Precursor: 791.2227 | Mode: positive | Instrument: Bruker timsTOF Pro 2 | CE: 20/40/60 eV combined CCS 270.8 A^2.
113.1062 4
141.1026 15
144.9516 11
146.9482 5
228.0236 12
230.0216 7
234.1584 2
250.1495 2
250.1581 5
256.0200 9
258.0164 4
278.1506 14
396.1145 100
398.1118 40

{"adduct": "[2M+H]+", "formula": "C18H22ClN3O3S", "rdbe": "9", "smiles": "O=C(c1ccc(Cl)s1)N1CCC(C(=O)N2CCN(C3CC3)C(=O)C2)CC1"}
